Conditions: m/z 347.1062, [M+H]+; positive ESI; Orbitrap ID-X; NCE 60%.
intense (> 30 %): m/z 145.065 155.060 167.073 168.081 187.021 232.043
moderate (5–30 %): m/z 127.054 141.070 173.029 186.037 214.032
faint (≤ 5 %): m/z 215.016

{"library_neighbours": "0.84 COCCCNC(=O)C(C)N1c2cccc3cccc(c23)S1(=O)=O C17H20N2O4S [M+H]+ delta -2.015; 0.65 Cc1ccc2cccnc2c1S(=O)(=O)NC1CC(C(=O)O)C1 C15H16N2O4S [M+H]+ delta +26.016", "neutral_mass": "346.0987", "formula": "C17H18N2O4S", "fragments": "232.043 C12H10NO2S+, 214.032 C12H8NOS+, 186.037 C11H8NS+, 173.029 C10H7NS+, 168.081 C12H10N+", "smiles": "CC(C(=O)N1CCOCC1)N1c2cccc3cccc(c23)S1(=O)=O"}
